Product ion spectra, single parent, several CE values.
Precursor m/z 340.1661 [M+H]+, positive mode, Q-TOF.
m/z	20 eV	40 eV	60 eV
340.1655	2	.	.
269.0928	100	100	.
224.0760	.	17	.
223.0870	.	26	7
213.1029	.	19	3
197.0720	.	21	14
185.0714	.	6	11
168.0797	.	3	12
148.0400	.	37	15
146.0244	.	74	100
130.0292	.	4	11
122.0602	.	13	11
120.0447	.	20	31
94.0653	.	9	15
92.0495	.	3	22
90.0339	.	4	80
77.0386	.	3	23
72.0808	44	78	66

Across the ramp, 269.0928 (C15H13N2O3+) is the base peak at the low end and 146.0244 (C8H4NO2+) at the high end.
- Candidate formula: C19H21N3O3
- Propose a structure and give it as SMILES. O=C(Nc1ccccc1C(=O)N1CCCC1)c1noc2c1CCCC2
